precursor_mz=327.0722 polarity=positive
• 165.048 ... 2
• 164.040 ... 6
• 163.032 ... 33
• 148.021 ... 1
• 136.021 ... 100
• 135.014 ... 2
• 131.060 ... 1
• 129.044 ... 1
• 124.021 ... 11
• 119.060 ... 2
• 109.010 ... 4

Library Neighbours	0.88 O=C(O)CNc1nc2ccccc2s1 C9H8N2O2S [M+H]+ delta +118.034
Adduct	[M+H]+
Candidate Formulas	C12H19FO5S2 (-2.7 ppm), C16H14N4S2 (-3.3 ppm), C6H15ClF3N6O2P (+4.4 ppm); 46 CHNOPSFCl formulas within 5 ppm
Formula	C16H14N4S2
Precursor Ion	C16H15N4S2+
Smiles	c1ccc2c(c1)N=C(NNC1=Nc3ccccc3SC1)CS2
Instrument	Orbitrap ID-X
Collision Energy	NCE 60
